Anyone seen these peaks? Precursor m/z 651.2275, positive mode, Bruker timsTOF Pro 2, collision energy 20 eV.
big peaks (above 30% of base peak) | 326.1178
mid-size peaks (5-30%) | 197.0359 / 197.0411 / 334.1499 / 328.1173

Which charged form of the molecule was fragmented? [2M+H]+. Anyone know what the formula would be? C14H19N3O4S. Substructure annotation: carboxylic acid; amide; piperidine. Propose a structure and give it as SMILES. Cc1nscc1C(=O)N(C)CC(=O)N1CCC(C(=O)O)CC1.
